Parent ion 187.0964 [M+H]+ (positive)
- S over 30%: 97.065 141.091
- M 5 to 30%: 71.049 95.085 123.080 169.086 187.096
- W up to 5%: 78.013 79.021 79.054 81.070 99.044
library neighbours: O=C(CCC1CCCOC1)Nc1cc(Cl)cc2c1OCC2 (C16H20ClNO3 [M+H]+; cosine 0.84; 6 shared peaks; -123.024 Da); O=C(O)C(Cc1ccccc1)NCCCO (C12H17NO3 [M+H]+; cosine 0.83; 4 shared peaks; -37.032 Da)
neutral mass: 186.0892
formula: C9H14O4
fragments: 169.086 C9H13O3+; 141.091 C8H13O2+; 123.080 C8H11O+; 99.044 C5H7O2+; 97.065 C6H9O+; 95.085 C7H11+; 81.070 C6H9+; 71.049 C4H7O+
neutral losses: H2O (water) to 169.086, CH2O2 (formic acid (or H2O + CO)) to 141.091
groups: carboxylic acid
smiles: O=C(O)C1CCC(C2CCCO2)O1
instrument: Orbitrap ID-X
collision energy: 20% (normalized)
